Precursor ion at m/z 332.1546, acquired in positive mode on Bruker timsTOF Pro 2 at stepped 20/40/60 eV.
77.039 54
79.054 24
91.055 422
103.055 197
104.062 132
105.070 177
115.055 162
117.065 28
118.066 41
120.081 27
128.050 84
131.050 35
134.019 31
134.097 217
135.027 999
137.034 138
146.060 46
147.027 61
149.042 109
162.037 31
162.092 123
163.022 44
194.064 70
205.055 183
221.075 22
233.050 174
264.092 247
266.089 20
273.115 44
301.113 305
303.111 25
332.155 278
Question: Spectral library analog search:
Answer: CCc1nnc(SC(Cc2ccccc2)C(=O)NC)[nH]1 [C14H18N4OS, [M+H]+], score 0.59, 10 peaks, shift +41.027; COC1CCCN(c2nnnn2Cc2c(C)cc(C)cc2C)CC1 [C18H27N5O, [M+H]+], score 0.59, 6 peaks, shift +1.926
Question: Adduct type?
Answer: [M+H]+
Question: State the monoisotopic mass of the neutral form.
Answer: 331.1467
Question: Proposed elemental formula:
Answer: C16H21N5OS
Question: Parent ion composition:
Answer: C16H22N5OS+
Question: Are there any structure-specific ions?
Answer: 91.055 = benzyl/tropylium
Question: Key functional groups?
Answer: amide; thioether; benzene ring
Question: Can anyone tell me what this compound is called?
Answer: 2-[(1-cyclopentyl-1H-1,2,3,4-tetrazol-5-yl)sulfanyl]-N-methyl-3-phenylpropanamide
Question: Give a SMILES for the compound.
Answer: CNC(=O)C(Cc1ccccc1)Sc1nnnn1C1CCCC1
